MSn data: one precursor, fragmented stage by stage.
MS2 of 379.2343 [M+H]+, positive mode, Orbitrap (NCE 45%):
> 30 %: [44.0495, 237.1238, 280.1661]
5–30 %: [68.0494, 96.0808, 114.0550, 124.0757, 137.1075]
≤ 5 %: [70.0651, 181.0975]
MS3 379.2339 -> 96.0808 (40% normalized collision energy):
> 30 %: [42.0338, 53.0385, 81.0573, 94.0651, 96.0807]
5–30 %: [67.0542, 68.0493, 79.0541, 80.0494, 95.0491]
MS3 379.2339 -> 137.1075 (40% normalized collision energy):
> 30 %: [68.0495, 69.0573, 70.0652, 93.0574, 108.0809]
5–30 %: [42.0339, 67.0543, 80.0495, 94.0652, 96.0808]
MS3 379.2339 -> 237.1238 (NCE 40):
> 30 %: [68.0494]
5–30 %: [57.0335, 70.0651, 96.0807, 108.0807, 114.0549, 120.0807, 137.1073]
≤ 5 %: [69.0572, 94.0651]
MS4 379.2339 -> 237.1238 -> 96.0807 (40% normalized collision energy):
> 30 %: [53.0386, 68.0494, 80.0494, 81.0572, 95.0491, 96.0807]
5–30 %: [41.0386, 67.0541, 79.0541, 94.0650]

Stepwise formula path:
C19H31N4O4+ -(C13H21N3O4)-> C6H10N+
C19H31N4O4+ -(C11H18N2O4)-> C8H13N2+
C19H31N4O4+ -(C7H14N2O)-> C12H17N2O3+ -(C6H7NO3)-> C6H10N+
Assigned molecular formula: C19H30N4O4. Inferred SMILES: CCC(=O)N1CC2OC(=O)N(C3CCN(CC(=O)N(C)C4CC4)CC3)C2C1.
